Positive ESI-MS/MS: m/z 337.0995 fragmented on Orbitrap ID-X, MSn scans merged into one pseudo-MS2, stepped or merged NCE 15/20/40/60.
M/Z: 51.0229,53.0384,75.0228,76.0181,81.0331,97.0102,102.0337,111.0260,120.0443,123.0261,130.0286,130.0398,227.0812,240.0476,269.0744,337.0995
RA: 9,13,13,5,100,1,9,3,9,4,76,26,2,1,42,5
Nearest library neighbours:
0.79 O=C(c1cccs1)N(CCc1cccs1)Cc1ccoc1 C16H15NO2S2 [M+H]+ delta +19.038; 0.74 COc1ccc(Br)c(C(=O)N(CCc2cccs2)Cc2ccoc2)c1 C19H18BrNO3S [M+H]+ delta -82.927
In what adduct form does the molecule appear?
[M+H]+
What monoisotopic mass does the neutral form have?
336.0932
Candidate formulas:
C9H22FN2O6PS (+0.6 ppm), C14H16F4N2OS (+0.8 ppm), C19H16N2O2S (-3.1 ppm), C9H21ClN2O9 (-4.0 ppm), C13H21ClF4OS (-4.6 ppm); 50 CHNOPSFCl formulas within 5 ppm
Composition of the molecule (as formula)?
C19H16N2O2S
Structure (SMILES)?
N#Cc1cccc(C(=O)N(CCc2cccs2)Cc2ccco2)c1
